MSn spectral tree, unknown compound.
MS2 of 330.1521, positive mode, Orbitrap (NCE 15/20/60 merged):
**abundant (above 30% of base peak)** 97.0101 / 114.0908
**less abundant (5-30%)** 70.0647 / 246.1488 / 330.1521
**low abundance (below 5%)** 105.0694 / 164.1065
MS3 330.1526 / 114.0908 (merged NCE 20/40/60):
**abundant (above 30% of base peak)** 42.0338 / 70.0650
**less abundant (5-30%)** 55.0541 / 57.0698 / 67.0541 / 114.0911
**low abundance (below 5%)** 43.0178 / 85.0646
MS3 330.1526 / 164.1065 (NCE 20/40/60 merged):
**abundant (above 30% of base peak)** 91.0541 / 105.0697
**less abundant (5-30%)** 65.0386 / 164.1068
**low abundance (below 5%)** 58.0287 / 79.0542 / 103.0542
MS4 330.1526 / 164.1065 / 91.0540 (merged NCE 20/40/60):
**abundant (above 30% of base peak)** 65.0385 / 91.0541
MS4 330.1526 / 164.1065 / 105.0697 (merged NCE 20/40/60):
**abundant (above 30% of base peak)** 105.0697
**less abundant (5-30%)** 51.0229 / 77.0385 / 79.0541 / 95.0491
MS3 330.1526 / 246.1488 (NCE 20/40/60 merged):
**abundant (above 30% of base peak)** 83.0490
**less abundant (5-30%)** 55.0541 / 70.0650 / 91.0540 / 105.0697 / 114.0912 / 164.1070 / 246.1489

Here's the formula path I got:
C19H24NO2S+, minus C13H12OS gives C6H12NO+
C19H24NO2S+, minus C9H10OS gives C10H14NO+, minus C3H7NO gives C7H7+
C19H24NO2S+, minus C9H10OS gives C10H14NO+, minus C2H5NO gives C8H9+
C19H24NO2S+, minus C4H4S gives C15H20NO2+
Q: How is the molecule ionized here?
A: [M+H]+
Q: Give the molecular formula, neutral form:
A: C19H23NO2S
Q: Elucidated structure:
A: O=C(CCc1ccccc1)N(Cc1cccs1)C1CCOCC1
